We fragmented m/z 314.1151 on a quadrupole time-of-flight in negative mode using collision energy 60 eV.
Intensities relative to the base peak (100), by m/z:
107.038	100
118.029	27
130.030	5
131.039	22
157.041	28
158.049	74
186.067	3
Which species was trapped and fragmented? [M-H]-
Deduce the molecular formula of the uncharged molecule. C16H17N3O4
Output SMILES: C(NC(=O)C1CC1C(=O)O)c1ccn(-c2ccc(OC)cc2)n1
Putative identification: 2-({[1-(4-methoxyphenyl)-1H-pyrazol-3-yl]methyl}carbamoyl)cyclopropane-1-carboxylic acid
